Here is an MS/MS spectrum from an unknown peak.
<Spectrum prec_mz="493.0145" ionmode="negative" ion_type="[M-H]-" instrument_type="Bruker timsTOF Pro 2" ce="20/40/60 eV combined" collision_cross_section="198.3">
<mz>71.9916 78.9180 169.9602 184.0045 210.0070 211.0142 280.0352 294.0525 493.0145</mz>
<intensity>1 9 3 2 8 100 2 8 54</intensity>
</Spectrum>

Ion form [M-H]-; neutral M computed as 493.0145 + 1.0073 = 494.0218.
Elemental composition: C20H17BrF2N4O2S, -1.2 ppm, RDBE 13.
Annotated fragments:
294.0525 C13H10F2N3OS-, loss of C7H6BrNO
169.9602 C6H5BrN-, loss of C14H11F2N3O2S
78.9180 Br-, loss of C20H16F2N4O2S; bromide
This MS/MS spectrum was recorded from CN(CC(=O)Nc1nc(-c2ccc(F)c(F)c2)cs1)CC(=O)Nc1ccccc1Br, which has the formula C20H17BrF2N4O2S.
